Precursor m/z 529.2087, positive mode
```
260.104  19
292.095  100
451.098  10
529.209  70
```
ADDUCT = [M+Na]+
FORMULA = C32H30N2O4
SMILES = O=C(NC(COC(=O)C(Cc1ccccc1)NC(=O)c1ccccc1)Cc1ccccc1)c1ccccc1
NAME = Asperphenamate
INSTRUMENT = Orbitrap ID-X
COLLISION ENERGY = 20% (normalized)
